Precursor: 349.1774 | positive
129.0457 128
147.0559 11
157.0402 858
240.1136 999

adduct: [M+H]+
formula: C19H20N6O
fragments: 240.1136 C14H14N3O+; 157.0402 C9H5N2O+; 129.0457 C8H5N2+
groups: amide, benzene ring, pyrrolidine
smiles: O=C(c1cccc2nccnc12)N1CCCC1Cn1cc(C2CC2)nn1
instrument: Bruker timsTOF Pro 2
collision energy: 40 eV
ccs: 179.6
